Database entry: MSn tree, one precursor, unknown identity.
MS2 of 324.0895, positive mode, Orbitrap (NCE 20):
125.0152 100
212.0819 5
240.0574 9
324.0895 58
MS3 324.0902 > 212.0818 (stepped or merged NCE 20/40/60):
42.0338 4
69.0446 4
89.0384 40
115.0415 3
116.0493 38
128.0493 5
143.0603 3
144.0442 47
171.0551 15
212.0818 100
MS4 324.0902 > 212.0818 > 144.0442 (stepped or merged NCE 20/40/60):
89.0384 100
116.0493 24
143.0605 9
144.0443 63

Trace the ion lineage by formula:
C18H15ClN3O+ -(C6H5Cl)-> C12H10N3O+
Fragmented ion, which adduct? [M+H]+. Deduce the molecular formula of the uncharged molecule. C18H14ClN3O. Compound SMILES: c1c(-c2nnc(C)o2)n(Cc2ccccc2Cl)c2ccccc12.
